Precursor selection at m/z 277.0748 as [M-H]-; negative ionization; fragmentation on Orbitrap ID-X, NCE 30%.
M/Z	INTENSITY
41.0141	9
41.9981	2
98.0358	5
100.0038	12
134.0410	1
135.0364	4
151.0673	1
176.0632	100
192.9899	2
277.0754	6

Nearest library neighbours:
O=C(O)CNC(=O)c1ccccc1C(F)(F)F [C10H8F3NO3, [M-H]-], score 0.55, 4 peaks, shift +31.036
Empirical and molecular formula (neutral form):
C12H11FN4O3
Q: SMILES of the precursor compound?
Cc1nc(C(=O)NCC(=O)O)nn1-c1ccc(F)cc1
